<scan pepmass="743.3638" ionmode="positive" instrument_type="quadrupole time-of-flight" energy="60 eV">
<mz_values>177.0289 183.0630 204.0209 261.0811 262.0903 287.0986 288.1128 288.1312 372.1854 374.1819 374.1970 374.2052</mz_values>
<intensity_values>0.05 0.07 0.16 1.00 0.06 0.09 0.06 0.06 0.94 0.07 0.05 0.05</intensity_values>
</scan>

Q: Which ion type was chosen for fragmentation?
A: [2M+H]+
Q: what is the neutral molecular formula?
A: C19H25N5OS
Q: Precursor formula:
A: C38H51N10O2S2+
Q: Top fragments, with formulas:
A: 372.1854 C19H26N5OS+, 261.0811 C12H13N4OS+
Q: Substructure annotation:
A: amide, tertiary amine, pyridine, thiazole
Q: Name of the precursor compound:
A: N-{4-[4-(cyclobutylmethyl)-1,4-diazepane-1-carbonyl]-1,3-thiazol-2-yl}pyridin-2-amine
Q: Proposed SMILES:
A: O=C(c1csc(Nc2ccccn2)n1)N1CCCN(CC2CCC2)CC1
